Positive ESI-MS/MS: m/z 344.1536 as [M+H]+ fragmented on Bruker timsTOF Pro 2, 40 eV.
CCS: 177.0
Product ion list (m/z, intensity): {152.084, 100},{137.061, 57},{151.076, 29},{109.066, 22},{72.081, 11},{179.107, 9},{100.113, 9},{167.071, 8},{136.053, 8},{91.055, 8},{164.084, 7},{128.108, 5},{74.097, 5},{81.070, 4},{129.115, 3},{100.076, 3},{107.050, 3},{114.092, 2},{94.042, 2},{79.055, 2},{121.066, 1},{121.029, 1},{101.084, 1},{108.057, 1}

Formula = C16H25NO5S
Smiles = CCN(CC)C(=O)C(C)S(=O)(=O)c1cc(OC)c(OC)cc1C
